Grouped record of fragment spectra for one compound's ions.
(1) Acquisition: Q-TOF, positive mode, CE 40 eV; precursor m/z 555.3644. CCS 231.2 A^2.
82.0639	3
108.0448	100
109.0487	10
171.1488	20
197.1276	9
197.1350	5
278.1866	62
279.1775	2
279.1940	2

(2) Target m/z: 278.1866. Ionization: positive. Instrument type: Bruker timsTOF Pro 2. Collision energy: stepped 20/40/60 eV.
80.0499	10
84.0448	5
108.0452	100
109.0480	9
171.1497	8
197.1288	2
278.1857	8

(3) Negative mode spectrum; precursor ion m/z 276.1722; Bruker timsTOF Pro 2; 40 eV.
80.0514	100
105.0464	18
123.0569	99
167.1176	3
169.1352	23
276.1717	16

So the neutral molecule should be 277.1786 from 555.3644 as [2M+H]+; 277.1793 from 278.1866 as [M+H]+; 277.1795 from 276.1722 as [M-H]-.
formula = C15H23N3O2
fragments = from the [2M+H]+ precursor, 278.1866 C15H24N3O2+, 197.1276 C10H17N2O2+, 171.1488 C9H19N2O+, 108.0448 C6H6NO+
smiles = Cc1cc[nH]c1C(=O)NC1CCC(=O)NC1C(C)(C)C
